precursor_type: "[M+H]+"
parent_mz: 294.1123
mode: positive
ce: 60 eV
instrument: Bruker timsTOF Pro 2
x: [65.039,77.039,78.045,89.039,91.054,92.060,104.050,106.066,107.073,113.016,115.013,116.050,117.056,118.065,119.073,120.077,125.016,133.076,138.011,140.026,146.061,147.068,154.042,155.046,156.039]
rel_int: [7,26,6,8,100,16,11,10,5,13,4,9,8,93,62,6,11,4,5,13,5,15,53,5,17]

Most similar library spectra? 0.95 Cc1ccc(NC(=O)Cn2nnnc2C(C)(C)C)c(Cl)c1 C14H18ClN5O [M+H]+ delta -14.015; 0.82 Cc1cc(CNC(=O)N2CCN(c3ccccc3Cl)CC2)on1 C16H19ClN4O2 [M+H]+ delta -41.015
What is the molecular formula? C13H16ClN5O
Candidate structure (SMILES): Cc1ccc(NC(=O)Cn2nnnc2C(C)C)c(Cl)c1
